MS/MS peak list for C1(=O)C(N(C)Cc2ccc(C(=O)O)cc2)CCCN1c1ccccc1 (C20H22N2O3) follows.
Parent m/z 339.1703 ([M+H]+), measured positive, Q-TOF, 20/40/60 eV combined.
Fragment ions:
MZ|rel. int.|Ion
77.040|0.08|C6H5+
84.082|0.05|C5H10N+
104.051|0.04|C7H6N+
107.050|0.60|C7H7O+
118.066|0.03|C8H8N+
130.066|0.03|C9H8N+
131.074|0.03|C9H9N+
135.045|0.80|C8H7O2+
144.082|0.05|C10H10N+
146.097|0.87|C10H12N+
148.113|0.03|C10H14N+
175.124|0.03|C11H15N2+
203.118|0.04|C12H15N2O+
218.119|0.53|C13H16NO2+
280.134|0.09|C18H18NO2+
311.176|0.15|C19H23N2O2+
339.171|1.00|C20H23N2O3+
